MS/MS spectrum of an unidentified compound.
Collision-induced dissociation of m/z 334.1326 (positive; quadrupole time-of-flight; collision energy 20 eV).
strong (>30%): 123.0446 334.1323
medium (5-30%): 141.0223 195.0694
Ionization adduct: [M+H]+
Best-fit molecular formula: C17H20ClN3O2
Q: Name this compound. N-[1-(5-chloropyridin-2-yl)piperidin-4-yl]-2,5-dimethylfuran-3-carboxamide
Enter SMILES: Cc1cc(C(=O)NC2CCN(c3ccc(Cl)cn3)CC2)c(C)o1
